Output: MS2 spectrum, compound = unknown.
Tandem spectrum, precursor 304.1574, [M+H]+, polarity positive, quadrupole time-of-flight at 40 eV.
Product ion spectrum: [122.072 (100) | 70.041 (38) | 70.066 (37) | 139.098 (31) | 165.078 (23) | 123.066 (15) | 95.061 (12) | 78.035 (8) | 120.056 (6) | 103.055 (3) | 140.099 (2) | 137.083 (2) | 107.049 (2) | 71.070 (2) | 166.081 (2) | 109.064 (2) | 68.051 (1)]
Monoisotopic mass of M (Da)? 303.1495. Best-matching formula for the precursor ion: C15H19FN5O+. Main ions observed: 165.078 C7H9N4O+; 139.098 C6H11N4+; 123.066 C5H7N4+; 120.056 C6H6N3+; 95.061 C5H7N2+; 70.066 C4H8N+; 70.041 C2H4N3+. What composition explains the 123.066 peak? C5H7N4+. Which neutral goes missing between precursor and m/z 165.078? C8H10FN. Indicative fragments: 70.066 = pyrrolinium (proline/pyrrolidine immonium). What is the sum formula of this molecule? C15H18FN5O. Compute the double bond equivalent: 9. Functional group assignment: urea; benzene ring; pyrrolidine; aryl fluoride. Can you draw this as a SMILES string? O=C(NCCc1ccc(F)cc1)N1CCCC1c1nc[nH]n1.
